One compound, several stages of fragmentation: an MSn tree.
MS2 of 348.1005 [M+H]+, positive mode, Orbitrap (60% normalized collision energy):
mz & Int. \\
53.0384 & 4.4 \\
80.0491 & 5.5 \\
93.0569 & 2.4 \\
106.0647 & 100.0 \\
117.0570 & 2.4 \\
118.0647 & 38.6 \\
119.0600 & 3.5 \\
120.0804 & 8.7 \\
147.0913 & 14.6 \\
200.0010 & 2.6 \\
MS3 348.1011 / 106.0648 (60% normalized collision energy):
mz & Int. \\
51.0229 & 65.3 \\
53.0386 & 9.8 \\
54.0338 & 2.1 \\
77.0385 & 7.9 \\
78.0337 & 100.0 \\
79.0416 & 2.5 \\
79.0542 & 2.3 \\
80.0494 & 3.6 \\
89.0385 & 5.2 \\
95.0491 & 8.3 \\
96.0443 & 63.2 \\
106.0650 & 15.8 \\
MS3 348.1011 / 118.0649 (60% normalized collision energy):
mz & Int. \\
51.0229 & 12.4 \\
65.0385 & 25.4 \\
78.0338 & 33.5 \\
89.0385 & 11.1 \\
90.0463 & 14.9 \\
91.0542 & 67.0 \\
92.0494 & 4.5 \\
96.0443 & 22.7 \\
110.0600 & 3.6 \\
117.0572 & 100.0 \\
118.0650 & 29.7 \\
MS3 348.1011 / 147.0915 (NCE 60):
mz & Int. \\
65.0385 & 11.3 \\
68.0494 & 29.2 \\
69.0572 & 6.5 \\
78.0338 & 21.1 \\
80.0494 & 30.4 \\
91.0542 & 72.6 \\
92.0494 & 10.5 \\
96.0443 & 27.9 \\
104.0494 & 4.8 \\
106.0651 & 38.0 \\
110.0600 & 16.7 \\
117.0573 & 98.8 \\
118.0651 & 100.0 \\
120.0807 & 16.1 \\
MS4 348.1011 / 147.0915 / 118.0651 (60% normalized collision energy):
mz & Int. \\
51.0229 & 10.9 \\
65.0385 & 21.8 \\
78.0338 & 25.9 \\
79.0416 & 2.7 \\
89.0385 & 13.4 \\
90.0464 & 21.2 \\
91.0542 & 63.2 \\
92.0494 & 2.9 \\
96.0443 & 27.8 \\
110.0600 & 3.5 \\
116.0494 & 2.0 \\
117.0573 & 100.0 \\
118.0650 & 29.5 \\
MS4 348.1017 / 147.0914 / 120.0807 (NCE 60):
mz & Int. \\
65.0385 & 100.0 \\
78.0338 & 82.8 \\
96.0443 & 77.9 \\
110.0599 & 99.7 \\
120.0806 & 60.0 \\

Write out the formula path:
C16H18N3O4S+, minus C9H10N2O4S gives C7H8N+
C16H18N3O4S+, minus C8H10N2O4S gives C8H8N+
C16H18N3O4S+, minus C7H7NO4S gives C9H11N2+, minus CH3N gives C8H8N+
C16H18N3O4S+, minus C7H7NO4S gives C9H11N2+, minus CHN gives C8H10N+
Anyone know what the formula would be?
C16H17N3O4S
Write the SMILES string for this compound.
Cc1cccc([N+](=O)[O-])c1S(=O)(=O)N1CCC(c2ccccn2)C1
